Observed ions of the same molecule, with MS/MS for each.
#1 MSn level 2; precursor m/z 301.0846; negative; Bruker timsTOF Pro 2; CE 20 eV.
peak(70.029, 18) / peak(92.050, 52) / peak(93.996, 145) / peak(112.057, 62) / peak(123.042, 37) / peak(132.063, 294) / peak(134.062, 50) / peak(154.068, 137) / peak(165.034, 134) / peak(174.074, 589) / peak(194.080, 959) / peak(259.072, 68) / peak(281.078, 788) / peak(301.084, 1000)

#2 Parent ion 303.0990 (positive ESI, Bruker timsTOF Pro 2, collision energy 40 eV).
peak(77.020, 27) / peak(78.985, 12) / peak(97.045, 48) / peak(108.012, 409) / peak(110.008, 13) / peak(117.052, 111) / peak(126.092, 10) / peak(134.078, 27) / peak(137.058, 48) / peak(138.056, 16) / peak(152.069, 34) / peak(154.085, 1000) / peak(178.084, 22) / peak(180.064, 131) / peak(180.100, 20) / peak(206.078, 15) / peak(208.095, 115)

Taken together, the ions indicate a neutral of 302.0919 from 301.0846 as [M-H]-, 302.0917 from 303.0990 as [M+H]+.
1. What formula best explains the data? C10H17F3N2O3S
2. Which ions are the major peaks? from the [M-H]- precursor, 281.078 C10H15F2N2O3S-; 194.080 C8H11F3NO-; 174.074 C8H10F2NO-; 132.063 C6H8F2N-; 93.996 CH4NO2S-
3. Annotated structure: CS(=O)(=O)NCCC(=O)N1CCCC(C(F)(F)F)C1
